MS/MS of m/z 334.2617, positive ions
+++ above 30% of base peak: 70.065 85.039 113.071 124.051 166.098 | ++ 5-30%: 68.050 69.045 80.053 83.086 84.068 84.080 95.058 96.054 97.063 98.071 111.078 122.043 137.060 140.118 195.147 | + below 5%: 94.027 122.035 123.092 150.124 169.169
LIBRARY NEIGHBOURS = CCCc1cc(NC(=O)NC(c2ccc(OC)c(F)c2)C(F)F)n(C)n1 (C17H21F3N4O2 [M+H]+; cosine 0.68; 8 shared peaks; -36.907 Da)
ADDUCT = [M+H]+
NEUTRAL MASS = 333.2529
CANDIDATE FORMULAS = C17H36ClN3O (-0.8 ppm), C18H31N5O (+4.7 ppm), C15H35N5OS (-5.4 ppm), C17H35NO5 (+8.7 ppm); 7 CHNOPSFCl formulas within 10 ppm
FORMULA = C18H31N5O
DIAGNOSTIC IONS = 70.065 = pyrrolinium (proline/pyrrolidine immonium)
SMILES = CCCc1cc(NC(=O)NC2CCN(CC3CCCC3)C2)n(C)n1
INSTRUMENT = Bruker timsTOF Pro 2
COLLISION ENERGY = 60 eV
CCS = 194.1
